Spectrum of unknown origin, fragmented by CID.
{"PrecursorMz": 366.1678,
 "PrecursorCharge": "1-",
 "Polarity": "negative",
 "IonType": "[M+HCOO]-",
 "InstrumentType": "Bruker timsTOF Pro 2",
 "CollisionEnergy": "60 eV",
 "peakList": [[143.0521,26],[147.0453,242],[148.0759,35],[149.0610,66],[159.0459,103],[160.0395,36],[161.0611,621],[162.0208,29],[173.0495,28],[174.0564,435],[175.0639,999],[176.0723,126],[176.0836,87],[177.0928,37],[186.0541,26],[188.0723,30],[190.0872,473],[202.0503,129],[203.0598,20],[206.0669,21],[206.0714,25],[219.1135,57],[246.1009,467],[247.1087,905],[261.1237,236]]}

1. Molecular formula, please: C16H23N3O4
2. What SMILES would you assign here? C=CCc1cc(CNC(=O)C(C)NC(N)=O)cc(OC)c1OC
